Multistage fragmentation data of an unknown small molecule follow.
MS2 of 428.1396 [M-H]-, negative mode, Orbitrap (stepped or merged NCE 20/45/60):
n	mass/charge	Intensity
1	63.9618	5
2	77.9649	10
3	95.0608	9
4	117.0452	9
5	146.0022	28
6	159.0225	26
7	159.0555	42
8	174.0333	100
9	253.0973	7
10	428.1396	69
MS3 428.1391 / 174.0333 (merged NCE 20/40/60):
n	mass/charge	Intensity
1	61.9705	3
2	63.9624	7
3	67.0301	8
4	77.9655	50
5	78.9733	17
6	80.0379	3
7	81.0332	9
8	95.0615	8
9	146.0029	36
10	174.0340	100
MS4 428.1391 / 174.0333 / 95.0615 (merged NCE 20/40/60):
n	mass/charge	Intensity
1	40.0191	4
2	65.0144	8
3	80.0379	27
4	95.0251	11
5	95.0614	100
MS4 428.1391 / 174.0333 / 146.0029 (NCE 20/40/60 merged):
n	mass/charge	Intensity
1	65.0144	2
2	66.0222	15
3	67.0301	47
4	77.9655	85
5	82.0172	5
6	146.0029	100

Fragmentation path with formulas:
C20H22N5O4S-, minus C15H14N2O2 gives C5H8N3O2S-, minus HNO2S gives C5H7N2-
C20H22N5O4S-, minus C15H14N2O2 gives C5H8N3O2S-, minus C2H4 gives C3H4N3O2S-
Q: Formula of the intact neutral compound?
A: C20H23N5O4S
Q: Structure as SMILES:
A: CCn1cnc(S(=O)(=O)N2CCC(C(=O)Nc3cccc(-c4ccno4)c3)CC2)c1
Q: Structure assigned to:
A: 1-[(1-ETHYL-1H-IMIDAZOL-4-YL)SULFONYL]-N-[3-(1,2-OXAZOL-5-YL)PHENYL]PIPERIDINE-4-CARBOXAMIDE
